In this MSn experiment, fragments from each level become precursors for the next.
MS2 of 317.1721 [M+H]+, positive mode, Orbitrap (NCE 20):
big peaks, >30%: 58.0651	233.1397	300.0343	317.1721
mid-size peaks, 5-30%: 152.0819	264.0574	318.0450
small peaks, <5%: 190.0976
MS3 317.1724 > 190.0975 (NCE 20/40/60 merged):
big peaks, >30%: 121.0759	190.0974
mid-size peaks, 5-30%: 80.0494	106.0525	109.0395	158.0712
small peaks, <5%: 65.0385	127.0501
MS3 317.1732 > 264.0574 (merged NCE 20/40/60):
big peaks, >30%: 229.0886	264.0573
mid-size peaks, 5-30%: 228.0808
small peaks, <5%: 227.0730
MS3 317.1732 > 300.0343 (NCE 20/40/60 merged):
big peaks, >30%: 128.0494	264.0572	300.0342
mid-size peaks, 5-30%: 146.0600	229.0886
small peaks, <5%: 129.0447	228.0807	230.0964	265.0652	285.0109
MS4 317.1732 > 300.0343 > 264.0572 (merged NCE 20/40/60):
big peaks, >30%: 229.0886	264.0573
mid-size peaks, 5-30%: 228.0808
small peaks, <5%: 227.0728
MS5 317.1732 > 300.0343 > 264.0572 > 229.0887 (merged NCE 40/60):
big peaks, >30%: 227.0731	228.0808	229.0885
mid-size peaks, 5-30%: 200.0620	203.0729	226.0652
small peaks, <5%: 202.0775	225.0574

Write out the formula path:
C15H21N6O2+ -(C5H9N3O)-> C10H12N3O+
Question: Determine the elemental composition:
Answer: C15H20N6O2
Question: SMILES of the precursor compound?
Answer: COc1ccnc(N2CC3CN(Cc4nc(C)no4)CC3C2)n1
